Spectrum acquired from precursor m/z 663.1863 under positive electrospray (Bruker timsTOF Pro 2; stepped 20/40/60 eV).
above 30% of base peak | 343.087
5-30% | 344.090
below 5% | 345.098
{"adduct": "[2M+Na]+", "formula": "C16H14F2N2O3"}
